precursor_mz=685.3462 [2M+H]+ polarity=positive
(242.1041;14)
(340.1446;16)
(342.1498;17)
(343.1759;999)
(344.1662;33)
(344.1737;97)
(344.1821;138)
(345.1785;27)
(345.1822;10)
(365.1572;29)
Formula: C18H22N4O3
Instrument: Bruker timsTOF Pro 2
Collision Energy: 20 eV
Ccs: 246.9
